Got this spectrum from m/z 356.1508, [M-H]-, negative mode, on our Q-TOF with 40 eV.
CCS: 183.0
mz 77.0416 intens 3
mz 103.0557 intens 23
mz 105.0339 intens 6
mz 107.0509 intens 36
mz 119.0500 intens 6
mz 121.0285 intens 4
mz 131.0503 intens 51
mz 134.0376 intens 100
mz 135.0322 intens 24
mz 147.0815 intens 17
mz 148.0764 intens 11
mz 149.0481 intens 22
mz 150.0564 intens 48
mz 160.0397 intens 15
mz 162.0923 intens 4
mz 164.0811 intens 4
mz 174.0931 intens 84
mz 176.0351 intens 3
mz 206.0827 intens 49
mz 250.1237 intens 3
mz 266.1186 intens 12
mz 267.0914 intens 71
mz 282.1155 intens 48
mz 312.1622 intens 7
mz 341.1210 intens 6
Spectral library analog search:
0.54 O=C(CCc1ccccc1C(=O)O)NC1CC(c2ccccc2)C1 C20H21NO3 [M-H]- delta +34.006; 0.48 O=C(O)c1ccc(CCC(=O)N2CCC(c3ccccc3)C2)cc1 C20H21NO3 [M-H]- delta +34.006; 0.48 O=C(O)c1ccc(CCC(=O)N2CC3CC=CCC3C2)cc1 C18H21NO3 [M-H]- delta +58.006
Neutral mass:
357.1576
Formulas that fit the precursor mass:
C20H23NO5 (+1.3 ppm), C18H28FNOS2 (-4.4 ppm), C12H24FN3O8 (+9.3 ppm); 56 CHNOPSFCl formulas within 10 ppm
MolecularFormula:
C20H23NO5
Elemental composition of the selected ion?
C20H22NO5-
From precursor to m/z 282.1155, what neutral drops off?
C3H6O2
Write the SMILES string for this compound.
COc1ccc(OC)c(C(C)NC(=O)CCc2ccc(C(=O)O)cc2)c1
